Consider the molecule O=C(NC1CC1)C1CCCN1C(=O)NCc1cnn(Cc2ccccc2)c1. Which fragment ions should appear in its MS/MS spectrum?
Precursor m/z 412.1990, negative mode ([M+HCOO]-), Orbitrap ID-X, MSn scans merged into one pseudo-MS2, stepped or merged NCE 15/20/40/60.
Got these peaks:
41.9983 5
44.9979 53
54.0348 14
56.0504 5
125.0720 5
151.0876 5
153.1032 100
366.1934 58
